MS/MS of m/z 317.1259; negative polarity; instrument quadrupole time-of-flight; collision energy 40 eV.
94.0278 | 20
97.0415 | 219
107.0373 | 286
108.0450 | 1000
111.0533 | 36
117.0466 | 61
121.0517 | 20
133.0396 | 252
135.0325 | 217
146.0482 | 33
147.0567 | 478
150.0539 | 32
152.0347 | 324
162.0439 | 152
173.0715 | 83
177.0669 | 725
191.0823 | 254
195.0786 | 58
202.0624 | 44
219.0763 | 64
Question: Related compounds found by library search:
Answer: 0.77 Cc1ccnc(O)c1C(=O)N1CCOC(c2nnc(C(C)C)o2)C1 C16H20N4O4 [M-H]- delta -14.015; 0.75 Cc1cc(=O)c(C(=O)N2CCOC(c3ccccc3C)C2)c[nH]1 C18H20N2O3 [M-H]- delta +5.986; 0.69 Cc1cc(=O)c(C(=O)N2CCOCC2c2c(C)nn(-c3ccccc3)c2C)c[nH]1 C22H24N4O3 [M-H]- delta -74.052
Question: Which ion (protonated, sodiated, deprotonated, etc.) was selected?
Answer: [M-H]-
Question: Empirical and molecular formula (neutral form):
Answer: C15H18N4O4
Question: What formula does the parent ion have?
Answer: C15H17N4O4-
Question: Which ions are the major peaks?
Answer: 191.0823 C10H11N2O2-; 177.0669 C9H9N2O2-; 147.0567 C8H7N2O-; 108.0450 C6H6NO-; 97.0415 C4H5N2O-
Question: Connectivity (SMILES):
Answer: CCc1nnc(C2CN(C(=O)c3cncc(C)c3O)CCO2)o1
